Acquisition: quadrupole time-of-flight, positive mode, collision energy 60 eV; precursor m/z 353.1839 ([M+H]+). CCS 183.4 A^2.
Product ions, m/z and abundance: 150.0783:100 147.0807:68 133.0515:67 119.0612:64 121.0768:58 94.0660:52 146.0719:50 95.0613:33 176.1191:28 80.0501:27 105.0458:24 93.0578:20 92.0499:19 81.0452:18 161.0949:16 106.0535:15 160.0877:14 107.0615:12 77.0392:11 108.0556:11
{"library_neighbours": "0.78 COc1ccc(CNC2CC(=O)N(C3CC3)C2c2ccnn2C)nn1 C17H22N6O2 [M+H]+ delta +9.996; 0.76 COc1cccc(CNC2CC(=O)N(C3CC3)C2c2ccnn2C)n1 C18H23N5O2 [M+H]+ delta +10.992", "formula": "C17H20N8O", "precursor_ion": "C17H21N8O+", "rdbe": "12", "smiles": "Cn1nccc1C1C(Nc2ncnc3c2cnn3C)CC(=O)N1C1CC1"}
